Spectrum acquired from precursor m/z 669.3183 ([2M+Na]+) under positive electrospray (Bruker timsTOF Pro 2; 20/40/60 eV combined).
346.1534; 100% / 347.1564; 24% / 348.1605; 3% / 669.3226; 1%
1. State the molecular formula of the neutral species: C19H21N3O2
2. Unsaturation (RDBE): 11
